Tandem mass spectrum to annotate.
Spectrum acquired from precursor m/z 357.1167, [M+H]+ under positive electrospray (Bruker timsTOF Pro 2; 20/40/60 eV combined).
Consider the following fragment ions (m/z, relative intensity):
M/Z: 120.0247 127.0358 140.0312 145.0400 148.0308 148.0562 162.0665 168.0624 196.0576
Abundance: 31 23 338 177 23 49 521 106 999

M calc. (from [M+H]+): 357.1167 - 1.0073 = 356.1094 Da
Note: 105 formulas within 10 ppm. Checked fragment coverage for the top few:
C15H15F3N4O3 -0.6 ppm, 100%
C11H14F2N10S +0.7 ppm, 100%
C18H14F2N4O2 +2.6 ppm, 100%
The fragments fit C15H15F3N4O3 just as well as C18H14F2N4O2, but the true formula is C18H14F2N4O2 (+2.6 ppm, RDBE 13).
Interpreting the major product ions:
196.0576 C10H8F2NO+, loss of C8H7N3O
168.0624 C9H8F2N+, loss of C9H7N3O2
162.0665 C8H8N3O+, loss of C10H7F2NO
145.0400 C8H5N2O+, loss of C10H10F2N2O
140.0312 C7H4F2N+, loss of C11H11N3O2
Interpreted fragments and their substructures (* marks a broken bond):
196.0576 *C1CC(=O)N(c2c(F)cccc2F)C1
162.0665 *Nc1nc2ccccc2c(=O)[nH]1
145.0400 *c1nc2ccccc2c(=O)[nH]1
140.0312 *CN(*)c1c(F)cccc1F
Pretty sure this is O=C1CC(Nc2nc3ccccc3c(=O)[nH]2)CN1c1c(F)cccc1F - formula checks out as C18H14F2N4O2.
